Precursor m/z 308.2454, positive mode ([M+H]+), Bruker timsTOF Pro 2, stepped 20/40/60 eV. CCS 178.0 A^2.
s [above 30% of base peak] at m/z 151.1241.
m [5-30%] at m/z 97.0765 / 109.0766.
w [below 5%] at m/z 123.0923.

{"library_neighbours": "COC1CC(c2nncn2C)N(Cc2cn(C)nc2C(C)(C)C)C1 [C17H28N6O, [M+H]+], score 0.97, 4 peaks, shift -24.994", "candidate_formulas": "C13H30FN5O2 (-0.7 ppm), C14H34N3O2P (-2.4 ppm), C16H29N5O (+3.0 ppm), C15H33NO5 (+7.3 ppm), C13H33N5OS (-8.0 ppm); 6 CHNOPSFCl formulas within 10 ppm", "formula": "C16H29N5O", "precursor_ion": "C16H30N5O+", "fragments": "151.1241 C9H15N2+; 109.0766 C6H9N2+; 97.0765 C5H9N2+", "groups": "tertiary amine; urea; piperazine; pyrazole", "smiles": "CN(C)C(=O)N1CCN(Cc2cn(C)nc2C(C)(C)C)CC1", "name": "4-[(3-tert-butyl-1-methyl-1H-pyrazol-4-yl)methyl]-N,N-dimethylpiperazine-1-carboxamide"}
